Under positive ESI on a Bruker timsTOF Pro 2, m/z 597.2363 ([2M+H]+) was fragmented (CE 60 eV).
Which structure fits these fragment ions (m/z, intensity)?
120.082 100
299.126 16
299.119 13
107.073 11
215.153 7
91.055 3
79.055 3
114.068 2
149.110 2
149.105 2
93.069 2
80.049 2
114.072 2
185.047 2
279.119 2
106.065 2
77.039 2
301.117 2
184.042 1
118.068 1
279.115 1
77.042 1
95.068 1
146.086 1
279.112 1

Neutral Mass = 298.1151
Formula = C14H19FN2O2S
Smiles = CN(C)c1cccc(S(=O)(=O)N2CC3C(CF)C3C2)c1
Name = 3-{[(1R,5S,6R)-6-(fluoromethyl)-3-azabicyclo[3.1.0]hexan-3-yl]sulfonyl}-N,N-dimethylaniline
